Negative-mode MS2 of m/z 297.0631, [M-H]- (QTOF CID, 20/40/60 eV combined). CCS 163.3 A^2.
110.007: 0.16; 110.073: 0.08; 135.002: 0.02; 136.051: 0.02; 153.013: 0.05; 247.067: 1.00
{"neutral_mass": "298.0700", "formula": "C12H12F2N4OS", "precursor_ion": "C12H11F2N4OS-", "fragments": "247.067 C11H11N4OS-; 153.013 C6H5N2OS-; 110.073 C5H8N3-; 110.007 C5H4NS-", "rdbe": "8", "groups": "amide, thioether, pyridine, imidazole", "smiles": "O=C(NCCc1ncc[nH]1)c1cccnc1SC(F)F"}
